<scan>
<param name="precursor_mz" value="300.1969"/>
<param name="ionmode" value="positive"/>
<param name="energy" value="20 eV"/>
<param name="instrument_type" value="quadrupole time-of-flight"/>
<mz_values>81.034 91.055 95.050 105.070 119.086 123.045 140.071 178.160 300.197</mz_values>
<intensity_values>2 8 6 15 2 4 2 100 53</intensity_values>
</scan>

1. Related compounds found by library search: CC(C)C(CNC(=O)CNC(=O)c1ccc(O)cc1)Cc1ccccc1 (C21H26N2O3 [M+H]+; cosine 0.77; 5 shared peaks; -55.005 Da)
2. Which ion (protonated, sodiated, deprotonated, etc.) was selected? [M+H]+
3. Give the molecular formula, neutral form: C19H25NO2
4. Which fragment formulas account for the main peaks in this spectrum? 178.160 C12H20N+, 123.045 C7H7O2+, 105.070 C8H9+, 95.050 C6H7O+, 91.055 C7H7+
5. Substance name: N-(2-benzyl-3-methylbutyl)-3-(furan-3-yl)propanamide
6. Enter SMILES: CC(C)C(CNC(=O)CCc1ccoc1)Cc1ccccc1
